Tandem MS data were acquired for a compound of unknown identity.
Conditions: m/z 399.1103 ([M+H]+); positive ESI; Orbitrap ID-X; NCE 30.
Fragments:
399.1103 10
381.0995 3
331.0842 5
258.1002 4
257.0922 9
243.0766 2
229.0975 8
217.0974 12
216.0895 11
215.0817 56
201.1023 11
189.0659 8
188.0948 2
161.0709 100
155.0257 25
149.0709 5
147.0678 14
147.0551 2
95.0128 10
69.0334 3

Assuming [M+H]+, what neutral mass results? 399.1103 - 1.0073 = 398.1030 Da.
Within 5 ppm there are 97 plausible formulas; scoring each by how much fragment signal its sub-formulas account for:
C11H17ClF2N8O4 +0.2 ppm, 100%
C21H19ClN2O4 -0.8 ppm, 99%
C16H20Cl2N6O2 +1.4 ppm, 100%
In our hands C21H19ClN2O4 and C16H20Cl2N6O2 covered the product ions equally; we went with C21H19ClN2O4 (-0.8 ppm, RDBE 13).
Fragments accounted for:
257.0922 C14H13N2O3+, loss of C7H7ClO
229.0975 C13H13N2O2+, loss of C8H7ClO2
217.0974 C12H13N2O2+, loss of C9H7ClO2
216.0895 C12H12N2O2+, loss of C9H8ClO2
215.0817 C12H11N2O2+, loss of C9H9ClO2
201.1023 C12H13N2O+, loss of C9H7ClO3
161.0709 C9H9N2O+, loss of C12H11ClO3
155.0257 C8H8ClO+, loss of C13H12N2O3
95.0128 C5H3O2+, loss of C16H17ClN2O2
Fragmentation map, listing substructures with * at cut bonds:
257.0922 *CC(=O)Nc1cc(NC(=O)c2ccco2)ccc1C
217.0974 *Nc1cc(NC(=O)c2ccco2)ccc1C
216.0895 *Nc1cc(NC(=O)c2ccco2)ccc1C
215.0817 *Nc1cc(NC(=O)c2ccco2)ccc1C
Result: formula C21H19ClN2O4, SMILES Cc1ccc(NC(=O)c2ccco2)cc1NC(=O)COc1ccc(Cl)cc1C
